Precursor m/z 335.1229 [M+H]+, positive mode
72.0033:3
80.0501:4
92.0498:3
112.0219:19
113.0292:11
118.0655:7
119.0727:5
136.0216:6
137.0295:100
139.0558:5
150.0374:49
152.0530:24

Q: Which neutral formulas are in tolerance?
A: C11H19ClN6O4 (0.0 ppm), C17H19FN2O2S (+1.5 ppm), C11H20Cl2N8 (-9.5 ppm); 73 CHNOPSFCl formulas within 10 ppm
Q: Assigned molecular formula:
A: C17H19FN2O2S
Q: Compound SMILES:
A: COc1ccc(CC(=O)NC(c2nc(C)cs2)C2CC2)cc1F
Q: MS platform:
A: Bruker timsTOF Pro 2
Q: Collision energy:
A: 60 eV
Q: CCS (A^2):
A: 178.4
